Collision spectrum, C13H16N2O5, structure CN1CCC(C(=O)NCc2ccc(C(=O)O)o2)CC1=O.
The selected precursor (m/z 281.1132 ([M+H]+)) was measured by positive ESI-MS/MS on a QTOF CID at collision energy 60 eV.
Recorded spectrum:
strong (>30%): 79.0185 [C5H3O+] 84.0816 [C5H10N+] 112.0767 [C6H10NO+] 125.0246 [C6H5O3+] 97.0290 [C5H5O2+] 140.0716 [C7H10NO2+]
medium (5-30%): 94.0659 [C6H8N+] 96.0448 [C5H6NO+] 122.0610 [C7H8NO+] 81.0341 [C5H5O+] 82.0659 [C5H8N+] 69.0342 [C4H5O+]
weak (<5%): 110.0612 [C6H8NO+]
CCS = 158.4
